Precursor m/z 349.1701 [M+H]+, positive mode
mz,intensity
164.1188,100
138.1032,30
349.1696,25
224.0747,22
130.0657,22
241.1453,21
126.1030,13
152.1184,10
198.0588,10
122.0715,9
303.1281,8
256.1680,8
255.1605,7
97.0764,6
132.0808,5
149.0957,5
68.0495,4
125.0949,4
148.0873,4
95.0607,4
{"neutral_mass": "348.1620", "candidate_formulas": "C17H24N4O2S (+2.4 ppm), C21H26ClFO (-8.0 ppm), C13H26F2O8 (+9.3 ppm); 55 CHNOPSFCl formulas within 10 ppm", "formula": "C17H24N4O2S", "fragments": "241.1453 C14H17N4+, 224.0747 C11H14NO2S+, 164.1188 C9H14N3+, 138.1032 C7H12N3+, 130.0657 C9H8N+", "groups": "sulfone; aniline nitrogen; benzene ring", "smiles": "CCS(=O)(=O)c1ccc(NC2CCc3nc(C(C)C)nn3C2)cc1", "instrument": "Bruker timsTOF Pro 2", "collision_energy": "40 eV", "ccs": "180.2"}
